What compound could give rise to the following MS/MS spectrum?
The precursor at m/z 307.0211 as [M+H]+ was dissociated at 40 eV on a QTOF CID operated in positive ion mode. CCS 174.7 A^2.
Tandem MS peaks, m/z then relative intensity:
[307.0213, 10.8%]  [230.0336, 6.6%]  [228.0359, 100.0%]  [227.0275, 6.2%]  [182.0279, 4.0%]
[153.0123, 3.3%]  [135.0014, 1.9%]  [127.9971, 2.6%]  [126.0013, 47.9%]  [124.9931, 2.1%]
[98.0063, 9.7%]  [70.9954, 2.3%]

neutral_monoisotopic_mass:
306.0133
The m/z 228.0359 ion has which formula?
C12H8N2OS+
Assign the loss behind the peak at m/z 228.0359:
CH3O2S
Formula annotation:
C13H10N2O3S2
Rings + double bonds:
10
Which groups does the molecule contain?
benzene ring; thiophene; pyrimidine
Deduced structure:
CS(=O)(=O)c1ccc(Oc2ncnc3ccsc23)cc1
